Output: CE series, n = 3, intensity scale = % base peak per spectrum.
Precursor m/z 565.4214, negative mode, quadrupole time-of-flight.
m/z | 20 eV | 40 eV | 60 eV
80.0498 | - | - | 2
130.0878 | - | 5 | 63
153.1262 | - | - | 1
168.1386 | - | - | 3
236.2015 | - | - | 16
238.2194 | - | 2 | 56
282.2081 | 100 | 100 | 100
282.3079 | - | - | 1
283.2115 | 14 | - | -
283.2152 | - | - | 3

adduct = [2M-H]-
fragments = 282.2081 C16H28NO3-; 238.2194 C15H28NO-; 236.2015 C15H26NO-; 130.0878 C6H12NO2-
formula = C16H29NO3
smiles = CC(C)CC(NC(=O)C1CCC(C(C)C)CC1)C(=O)O
